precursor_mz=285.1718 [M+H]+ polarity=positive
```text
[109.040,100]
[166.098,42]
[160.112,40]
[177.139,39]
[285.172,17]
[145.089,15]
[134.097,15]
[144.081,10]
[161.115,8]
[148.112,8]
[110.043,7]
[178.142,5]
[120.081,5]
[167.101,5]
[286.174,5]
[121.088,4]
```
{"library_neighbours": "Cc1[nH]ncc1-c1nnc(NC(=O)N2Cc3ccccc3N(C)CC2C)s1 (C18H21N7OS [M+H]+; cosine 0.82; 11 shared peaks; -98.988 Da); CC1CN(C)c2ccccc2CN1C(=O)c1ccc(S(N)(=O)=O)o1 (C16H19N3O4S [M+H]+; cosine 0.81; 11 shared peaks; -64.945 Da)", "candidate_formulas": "C16H20N4O (+2.9 ppm), C15H25ClN2O (-3.6 ppm), C11H26FN2O3P (-7.0 ppm), C9H17FN10 (+8.3 ppm); 16 CHNOPSFCl formulas within 10 ppm", "formula": "C16H20N4O", "precursor_ion": "C16H21N4O+", "fragments": "166.098 C8H12N3O+; 160.112 C11H14N+; 109.040 C5H5N2O+", "groups": "amide; aniline nitrogen; benzene ring; pyrazole", "smiles": "Cc1[nH]ncc1C(=O)N1Cc2ccccc2N(C)CC1C", "instrument": "Bruker timsTOF Pro 2", "collision_energy": "20/40/60 eV combined", "ccs": "163.2"}
